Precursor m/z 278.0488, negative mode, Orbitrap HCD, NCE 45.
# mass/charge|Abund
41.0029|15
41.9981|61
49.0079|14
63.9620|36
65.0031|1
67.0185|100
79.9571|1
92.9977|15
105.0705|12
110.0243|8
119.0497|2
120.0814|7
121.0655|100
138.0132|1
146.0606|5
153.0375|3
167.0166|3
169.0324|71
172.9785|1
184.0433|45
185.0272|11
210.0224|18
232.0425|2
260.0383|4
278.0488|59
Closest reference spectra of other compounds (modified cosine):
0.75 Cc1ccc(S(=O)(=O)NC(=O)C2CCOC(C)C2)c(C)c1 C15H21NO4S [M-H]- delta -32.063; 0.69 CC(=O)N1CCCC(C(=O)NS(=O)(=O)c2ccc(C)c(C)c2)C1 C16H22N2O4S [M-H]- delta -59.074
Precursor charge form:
[M-H]-
Deduce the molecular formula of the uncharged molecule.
C13H13NO4S
Putative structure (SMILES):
Cc1ccc(S(=O)(=O)NC(=O)c2ccco2)cc1C
